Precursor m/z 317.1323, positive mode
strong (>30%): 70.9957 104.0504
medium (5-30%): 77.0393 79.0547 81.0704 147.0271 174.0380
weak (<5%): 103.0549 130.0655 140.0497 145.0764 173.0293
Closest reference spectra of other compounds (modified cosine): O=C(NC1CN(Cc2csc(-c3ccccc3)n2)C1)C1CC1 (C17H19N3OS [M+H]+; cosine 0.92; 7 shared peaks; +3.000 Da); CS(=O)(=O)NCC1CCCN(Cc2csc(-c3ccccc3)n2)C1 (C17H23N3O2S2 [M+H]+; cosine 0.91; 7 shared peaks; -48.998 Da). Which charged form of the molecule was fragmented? [M+H]+. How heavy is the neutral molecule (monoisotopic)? 316.1245. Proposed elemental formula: C17H20N2O2S. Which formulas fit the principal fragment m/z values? 174.0380 C10H8NS+; 104.0504 C7H6N+; 81.0704 C6H9+; 79.0547 C6H7+; 77.0393 C6H5+. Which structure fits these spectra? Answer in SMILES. O=C(O)C1CCCCC1NCc1csc(-c2ccccc2)n1. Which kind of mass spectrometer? Bruker timsTOF Pro 2. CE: 60 eV. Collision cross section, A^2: 175.9.
